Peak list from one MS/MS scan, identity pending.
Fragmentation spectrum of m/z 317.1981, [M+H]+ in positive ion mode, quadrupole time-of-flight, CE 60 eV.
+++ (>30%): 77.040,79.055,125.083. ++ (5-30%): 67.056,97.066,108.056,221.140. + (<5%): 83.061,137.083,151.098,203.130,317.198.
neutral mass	316.1899
precursor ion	C17H25N4O2+
fragments	125.083 C5H9N4+, 79.055 C6H7+, 77.040 C6H5+
formula	C17H24N4O2
rdbe	8
groups	aniline nitrogen, pyrimidine
smiles	Cc1cnc(NC2CC3CCC2O3)nc1NC1CC2CCC1O2
